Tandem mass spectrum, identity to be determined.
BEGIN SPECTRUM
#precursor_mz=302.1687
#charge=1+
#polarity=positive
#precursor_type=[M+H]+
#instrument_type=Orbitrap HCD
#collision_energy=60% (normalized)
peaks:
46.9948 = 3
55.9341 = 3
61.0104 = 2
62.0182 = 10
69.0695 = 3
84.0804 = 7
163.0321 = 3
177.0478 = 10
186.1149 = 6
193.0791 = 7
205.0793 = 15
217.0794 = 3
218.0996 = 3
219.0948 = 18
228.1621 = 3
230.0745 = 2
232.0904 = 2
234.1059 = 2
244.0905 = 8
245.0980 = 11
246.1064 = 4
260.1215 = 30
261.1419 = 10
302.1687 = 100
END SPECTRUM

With [M+H]+ as the ion type, we get M = 302.1687 - 1.0073 = 301.1614.
11 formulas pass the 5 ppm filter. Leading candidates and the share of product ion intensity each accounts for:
C17H23N3S +0.5 ppm, 98%
C9H19N9O3 +1.1 ppm, 81%
C7H21F2N9S +1.8 ppm, 92%
Going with C17H23N3S here - most fragments fit it, +0.5 ppm off, RDBE 8.
Reading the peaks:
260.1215 C14H18N3S+, loss of C3H6
246.1064 C13H16N3S+, loss of C4H8
245.0980 C13H15N3S+, loss of C4H9
244.0905 C13H14N3S+, loss of C4H10
219.0948 C12H15N2S+, loss of C5H9N
205.0793 C11H13N2S+, loss of C6H11N
177.0478 C9H9N2S+, loss of C8H15N
163.0321 C8H7N2S+, loss of C9H17N
84.0804 C5H10N+, loss of C12H14N2S; tetrahydropyridinium (piperidine type)
Parts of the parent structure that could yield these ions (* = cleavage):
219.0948 *c1nc(C)nc2sc3c(c12)CCC(C)C3
84.0804 *N1CCCCC1
Record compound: 2,7-dimethyl-4-(1-piperidinyl)-5,6,7,8-tetrahydro[1]benzothieno[2,3-d]pyrimidine [C17H23N3S] Cc1nc(N2CCCCC2)c2c3c(sc2n1)CC(C)CC3
